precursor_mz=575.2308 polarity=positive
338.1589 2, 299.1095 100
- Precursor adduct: [2M+Na]+
- What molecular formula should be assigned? C11H15F3N4O
- Instrument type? Bruker timsTOF Pro 2
- Collision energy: 40 eV
- Collision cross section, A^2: 238.9
